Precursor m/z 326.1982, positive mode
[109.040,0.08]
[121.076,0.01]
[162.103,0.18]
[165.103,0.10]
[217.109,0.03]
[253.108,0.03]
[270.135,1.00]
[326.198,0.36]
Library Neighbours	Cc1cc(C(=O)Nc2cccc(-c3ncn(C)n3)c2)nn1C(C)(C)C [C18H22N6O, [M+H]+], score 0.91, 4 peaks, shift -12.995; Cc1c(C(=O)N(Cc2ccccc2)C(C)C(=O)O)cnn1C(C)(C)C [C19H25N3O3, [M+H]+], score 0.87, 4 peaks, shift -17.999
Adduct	[M+H]+
Neutral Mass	325.1903
Candidate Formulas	C18H23N5O (+2.0 ppm), C10H27N7O3S (+4.0 ppm), C13H29FN3O3P (-6.6 ppm), C11H28N5O4P (+9.3 ppm); 21 CHNOPSFCl formulas within 10 ppm
Formula	C18H23N5O
Fragments	270.135 C14H16N5O+; 165.103 C9H13N2O+; 162.103 C9H12N3+; 109.040 C5H5N2O+
Smiles	Cc1cc(C(=O)N(CCC#N)Cc2ccccn2)nn1C(C)(C)C
Instrument	Bruker timsTOF Pro 2
Collision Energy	20 eV
Ccs	178.6
